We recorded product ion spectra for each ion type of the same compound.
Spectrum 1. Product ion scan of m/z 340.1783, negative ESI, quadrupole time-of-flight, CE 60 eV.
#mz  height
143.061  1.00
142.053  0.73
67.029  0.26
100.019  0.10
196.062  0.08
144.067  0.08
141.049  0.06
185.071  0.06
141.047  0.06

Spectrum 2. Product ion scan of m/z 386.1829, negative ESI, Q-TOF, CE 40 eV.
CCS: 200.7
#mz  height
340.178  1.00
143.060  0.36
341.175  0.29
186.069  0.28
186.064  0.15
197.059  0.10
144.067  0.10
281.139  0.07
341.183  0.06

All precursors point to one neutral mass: 341.1856 from 340.1783 as [M-H]-, 341.1847 from 386.1829 as [M+HCOO]-.
Which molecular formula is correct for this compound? C18H23N5O2. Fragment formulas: from the [M-H]- precursor, 185.071 C11H9N2O-; 143.061 C9H7N2-; 142.053 C9H6N2-; 100.019 C7H2N-; 67.029 C3H3N2-. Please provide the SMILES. CNC(=O)CN1CCC(NC(=O)c2ccc(-n3cccn3)cc2)CC1. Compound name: N-{1-[(methylcarbamoyl)methyl]piperidin-4-yl}-4-(1H-pyrazol-1-yl)benzamide.
